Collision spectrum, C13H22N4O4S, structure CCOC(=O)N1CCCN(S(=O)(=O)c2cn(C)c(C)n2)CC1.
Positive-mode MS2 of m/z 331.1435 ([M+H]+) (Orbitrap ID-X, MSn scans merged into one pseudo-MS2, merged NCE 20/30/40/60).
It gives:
n;m/e;Rel. Int.;label
1;141.066;100;C6H9N2O2+
2;285.102;78;C11H17N4O3S+
3;331.143;64;C13H23N4O4S+
4;177.033;32;C5H9N2O3S+
5;54.034;26;C3H4N+
6;123.055;25;C6H7N2O+
7;42.034;21;C2H4N+
8;95.060;9;C5H7N2+
9;82.029;8;C4H4NO+
10;68.049;6;C4H6N+
11;70.065;4;C4H8N+
12;97.076;4;C5H9N2+
13;101.016;3;C3H5N2S+
14;163.053;3;C5H11N2O2S+
15;257.070;3;C9H13N4O3S+
16;74.006;2;C2H4NS+
17;66.034;2;C4H4N+
18;126.079;2;C6H10N2O+
19;111.055;2;C5H7N2O+
